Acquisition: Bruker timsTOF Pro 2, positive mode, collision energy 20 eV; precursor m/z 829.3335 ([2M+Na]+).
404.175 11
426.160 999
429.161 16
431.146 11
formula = C21H23F2N3O3
